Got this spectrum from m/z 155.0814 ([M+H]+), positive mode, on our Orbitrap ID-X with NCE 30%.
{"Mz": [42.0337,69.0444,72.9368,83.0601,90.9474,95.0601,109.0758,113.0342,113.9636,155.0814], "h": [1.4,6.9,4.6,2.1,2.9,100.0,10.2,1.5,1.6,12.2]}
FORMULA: C7H10N2O2
SMILES: n1(C)cc(CCC(=O)O)cn1
